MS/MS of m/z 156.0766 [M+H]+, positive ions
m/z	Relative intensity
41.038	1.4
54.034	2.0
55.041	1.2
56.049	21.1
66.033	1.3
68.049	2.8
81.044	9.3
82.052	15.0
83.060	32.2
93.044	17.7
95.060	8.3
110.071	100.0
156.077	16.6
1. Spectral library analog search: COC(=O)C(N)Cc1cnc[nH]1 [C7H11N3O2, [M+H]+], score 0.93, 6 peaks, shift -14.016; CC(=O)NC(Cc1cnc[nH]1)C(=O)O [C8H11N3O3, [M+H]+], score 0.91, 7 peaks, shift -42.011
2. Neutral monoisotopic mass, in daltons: 155.0695
3. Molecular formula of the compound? C6H9N3O2
4. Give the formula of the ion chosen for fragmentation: C6H10N3O2+
5. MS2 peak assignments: 110.071 C5H8N3+, 95.060 C5H7N2+, 93.044 C5H5N2+, 83.060 C4H7N2+, 82.052 C4H6N2+, 81.044 C4H5N2+, 56.049 C3H6N+
6. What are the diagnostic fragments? 110.071 = histidine immonium
7. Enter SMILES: NC(Cc1cnc[nH]1)C(=O)O
8. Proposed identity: L-histidine
9. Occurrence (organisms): Caenorhabditis elegans, Phaseolus vulgaris, among others
10. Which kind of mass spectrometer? Orbitrap ID-X
11. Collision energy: NCE 20/30/60 merged
